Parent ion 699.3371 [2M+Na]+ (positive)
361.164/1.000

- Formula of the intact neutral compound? C19H22N4O2
- Instrument: Bruker timsTOF Pro 2
- CE: stepped 20/40/60 eV
- Collision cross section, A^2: 251.7
